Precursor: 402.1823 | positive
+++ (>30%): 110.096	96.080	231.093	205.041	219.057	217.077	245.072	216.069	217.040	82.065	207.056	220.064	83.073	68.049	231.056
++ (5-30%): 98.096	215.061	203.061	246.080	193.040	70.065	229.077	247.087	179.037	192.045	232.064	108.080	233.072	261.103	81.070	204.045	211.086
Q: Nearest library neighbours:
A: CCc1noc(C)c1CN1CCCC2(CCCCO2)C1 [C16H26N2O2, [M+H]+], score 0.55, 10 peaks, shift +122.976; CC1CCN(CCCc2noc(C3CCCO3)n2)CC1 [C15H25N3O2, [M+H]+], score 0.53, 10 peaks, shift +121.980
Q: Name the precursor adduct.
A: [M+H]+
Q: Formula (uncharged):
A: C21H24FN3O4
Q: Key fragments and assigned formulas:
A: 231.093 C13H12FN2O+; 219.057 C11H8FN2O2+; 205.041 C10H6FN2O2+; 110.096 C7H12N+; 96.080 C6H10N+
Q: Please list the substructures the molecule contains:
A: carboxylic acid; methoxy; secondary amine; aniline nitrogen; benzene ring; pyridine; piperidine
Q: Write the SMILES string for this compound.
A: COc1c(N2CC3CCCNC3C2)c(F)cc2c(=O)c(C(=O)O)cn(C3CC3)c12
Q: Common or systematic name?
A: Moxifloxacin
Q: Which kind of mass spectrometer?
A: Orbitrap ID-X
Q: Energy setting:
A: NCE 60%
